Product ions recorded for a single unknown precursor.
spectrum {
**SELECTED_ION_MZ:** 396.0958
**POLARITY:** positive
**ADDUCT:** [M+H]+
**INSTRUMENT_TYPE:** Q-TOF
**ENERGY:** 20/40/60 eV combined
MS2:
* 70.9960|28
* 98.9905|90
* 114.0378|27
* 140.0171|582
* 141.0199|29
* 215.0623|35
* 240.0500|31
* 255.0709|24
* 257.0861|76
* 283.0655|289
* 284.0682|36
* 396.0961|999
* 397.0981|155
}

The [M+H]+ assignment implies a neutral mass of 396.0958 - 1.0073 = 395.0885 Da.
176 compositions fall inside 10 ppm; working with C19H17N5OS2 (+2.7 ppm; RDBE 14).
Can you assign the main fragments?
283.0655 C14H11N4OS+, loss of C5H7NS
257.0861 C13H13N4S+, loss of C6H5NOS
140.0171 C6H6NOS+, loss of C13H12N4S
Fragment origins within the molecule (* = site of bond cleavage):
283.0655 *C(=O)Nc1nc(-c2ccccc2)c(-c2nccn2C)s1
257.0861 *Nc1nc(-c2ccccc2)c(-c2nccn2C)s1
140.0171 *C(=O)c1nc(C)sc1C
Pretty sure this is Cc1nc(C(=O)Nc2nc(-c3ccccc3)c(-c3nccn3C)s2)c(C)s1 - formula checks out as C19H17N5OS2.
